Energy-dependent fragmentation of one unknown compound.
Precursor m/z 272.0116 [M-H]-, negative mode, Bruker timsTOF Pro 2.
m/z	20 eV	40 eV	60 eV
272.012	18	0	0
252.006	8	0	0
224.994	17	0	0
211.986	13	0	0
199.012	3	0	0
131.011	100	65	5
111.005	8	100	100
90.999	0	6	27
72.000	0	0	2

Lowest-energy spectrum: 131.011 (C6H2F3-) on top. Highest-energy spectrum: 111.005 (C6HF2-) on top.
- Which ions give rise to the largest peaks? 224.994 C9H3F2N2OS-; 131.011 C6H2F3-; 111.005 C6HF2-; 90.999 C6F-
- Formula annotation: C10H6F3N3OS
- What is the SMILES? Cc1nsc(NC(=O)c2c(F)ccc(F)c2F)n1
